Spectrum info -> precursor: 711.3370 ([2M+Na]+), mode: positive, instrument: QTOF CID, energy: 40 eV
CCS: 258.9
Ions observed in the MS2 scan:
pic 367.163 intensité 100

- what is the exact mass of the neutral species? 344.1736
- State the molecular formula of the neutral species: C19H24N2O4
- Main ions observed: 367.163 C19H24N2NaO4+
